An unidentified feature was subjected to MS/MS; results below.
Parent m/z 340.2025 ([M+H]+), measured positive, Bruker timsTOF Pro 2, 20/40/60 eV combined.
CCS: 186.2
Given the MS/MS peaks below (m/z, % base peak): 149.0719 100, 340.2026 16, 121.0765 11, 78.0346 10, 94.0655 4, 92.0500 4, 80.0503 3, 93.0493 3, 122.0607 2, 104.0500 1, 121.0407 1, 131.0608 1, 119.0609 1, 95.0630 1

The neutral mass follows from [M+H]+ as 340.2025 - 1.0073 = 339.1952 Da.
Of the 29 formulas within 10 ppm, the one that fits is C20H25N3O2 (+1.6 ppm, RDBE 10).
Here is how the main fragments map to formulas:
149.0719 C8H9N2O+, loss of C12H17NO
121.0765 C7H9N2+, loss of C13H17NO2
94.0655 C6H8N+, loss of C14H18N2O2
92.0500 C6H6N+, loss of C14H20N2O2
78.0346 C5H4N+, loss of C15H22N2O2
This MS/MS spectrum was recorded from CN(C)c1ncccc1C(=O)N1CCC(OCc2ccccc2)CC1, which has the formula C20H25N3O2.
